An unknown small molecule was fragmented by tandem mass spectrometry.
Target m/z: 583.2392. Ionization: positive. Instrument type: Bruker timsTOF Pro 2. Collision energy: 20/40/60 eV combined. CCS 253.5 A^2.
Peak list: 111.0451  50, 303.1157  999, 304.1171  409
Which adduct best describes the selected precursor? [2M+Na]+
What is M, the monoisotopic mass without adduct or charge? 280.1245
What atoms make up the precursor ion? C28H40N4NaO4S2+
From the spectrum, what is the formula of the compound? C14H20N2O2S
What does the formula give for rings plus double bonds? 6
Contained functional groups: amide; thiazole
What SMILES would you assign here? O=C(NC1CCCCC12CCCC2)c1csc(=O)[nH]1
